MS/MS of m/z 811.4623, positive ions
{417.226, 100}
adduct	[2M+Na]+
neutral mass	394.2369
formula	C23H30N4O2
instrument	Bruker timsTOF Pro 2
collision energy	20/40/60 eV combined
ccs	270.8
